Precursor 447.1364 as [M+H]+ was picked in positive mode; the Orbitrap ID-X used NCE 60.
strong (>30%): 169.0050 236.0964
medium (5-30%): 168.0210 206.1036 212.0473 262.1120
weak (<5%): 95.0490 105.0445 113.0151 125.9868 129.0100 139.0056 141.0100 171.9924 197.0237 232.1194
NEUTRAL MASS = 446.1292
PRECURSOR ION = C20H24ClN6O2S+
FRAGMENTS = 262.1120 C12H16N5S+, 236.0964 C10H14N5S+, 212.0473 C10H11ClNO2+, 169.0050 C8H6ClO2+, 168.0210 C8H7ClNO+, 141.0100 C7H6ClO+
FORMULA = C20H23ClN6O2S
RDBE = 12
GROUPS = amide; methoxy; aniline nitrogen; thioether; benzene ring; pyrrolidine; pyrazole
SMILES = COc1ccc(Cl)cc1C(=O)NCCn1ncc2c(N3CCCC3)nc(SC)nc21
